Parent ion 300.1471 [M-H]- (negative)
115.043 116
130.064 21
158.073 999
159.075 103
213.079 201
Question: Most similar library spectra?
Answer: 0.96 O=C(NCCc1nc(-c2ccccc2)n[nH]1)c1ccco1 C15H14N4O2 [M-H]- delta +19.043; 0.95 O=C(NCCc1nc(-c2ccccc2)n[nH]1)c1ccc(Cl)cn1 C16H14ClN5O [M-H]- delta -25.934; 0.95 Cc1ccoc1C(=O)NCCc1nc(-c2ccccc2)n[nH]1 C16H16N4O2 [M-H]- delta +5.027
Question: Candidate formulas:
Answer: C9H25Cl2N7 (-1.6 ppm), C15H19N5O2 (+1.7 ppm), C12H20FN5O3 (-2.1 ppm), C10H19F4N5O (+6.0 ppm), C8H24FN7S2 (+8.3 ppm); 23 CHNOPSFCl formulas within 10 ppm
Question: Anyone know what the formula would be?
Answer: C15H19N5O2
Question: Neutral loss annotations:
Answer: C4H9NO (morpholine) to 213.079
Question: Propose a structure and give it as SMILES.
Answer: O=C(NCCc1nc(-c2ccccc2)n[nH]1)N1CCOCC1
Question: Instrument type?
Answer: Bruker timsTOF Pro 2
Question: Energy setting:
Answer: 40 eV
Question: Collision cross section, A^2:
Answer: 175.7
